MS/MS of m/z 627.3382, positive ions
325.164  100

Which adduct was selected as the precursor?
[2M+Na]+
Neutral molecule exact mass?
302.1743
What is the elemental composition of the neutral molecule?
C16H22N4O2
What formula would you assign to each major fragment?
325.164 C16H22N4NaO2+
Instrument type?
Bruker timsTOF Pro 2
CE:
20 eV
Collision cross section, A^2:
237.0
